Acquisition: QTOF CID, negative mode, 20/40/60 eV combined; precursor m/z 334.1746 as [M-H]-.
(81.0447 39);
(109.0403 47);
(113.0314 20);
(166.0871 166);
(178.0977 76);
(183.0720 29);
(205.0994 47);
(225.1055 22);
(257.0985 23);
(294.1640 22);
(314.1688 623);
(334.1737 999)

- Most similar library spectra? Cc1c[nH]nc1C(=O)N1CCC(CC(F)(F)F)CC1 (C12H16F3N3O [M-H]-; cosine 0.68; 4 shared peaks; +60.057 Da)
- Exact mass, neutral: 335.1821
- Composition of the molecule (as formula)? C15H24F3N3O2
- Top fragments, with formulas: 314.1688 C15H22F2N3O2-; 205.0994 C11H13N2O2-; 178.0977 C9H12N3O-; 166.0871 C9H12NO2-; 109.0403 C5H5N2O-; 81.0447 C4H5N2-
- Rings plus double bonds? 4
- Structure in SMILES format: CC(NC(=O)C1CCCC1)C(=O)N1CCN(CC(F)(F)F)CC1
- Name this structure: N-{1-oxo-1-[4-(2,2,2-trifluoroethyl)piperazin-1-yl]propan-2-yl}cyclopentanecarboxamide
